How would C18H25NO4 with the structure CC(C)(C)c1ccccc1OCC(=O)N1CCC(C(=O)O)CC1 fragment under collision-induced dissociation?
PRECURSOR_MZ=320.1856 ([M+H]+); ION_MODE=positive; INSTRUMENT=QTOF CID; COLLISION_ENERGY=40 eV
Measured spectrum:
mz,intensity
77.039,11
79.055,8
82.066,27
84.081,9
107.049,42
112.076,14
114.055,15
121.065,6
126.092,33
128.071,100
130.087,14
142.087,66
171.090,6
190.123,5
218.118,13
264.124,18
Ion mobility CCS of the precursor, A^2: 182.3
